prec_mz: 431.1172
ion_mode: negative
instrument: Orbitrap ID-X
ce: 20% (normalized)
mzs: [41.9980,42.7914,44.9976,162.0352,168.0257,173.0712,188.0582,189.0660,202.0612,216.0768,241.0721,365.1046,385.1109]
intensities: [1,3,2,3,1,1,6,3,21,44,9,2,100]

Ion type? [M+HCOO]-. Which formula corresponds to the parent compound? C19H16F2N4O3. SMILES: C1CC1c1noc(-c2ccc(=O)n(CC(=O)NCc3ccc(F)cc3F)c2)n1.
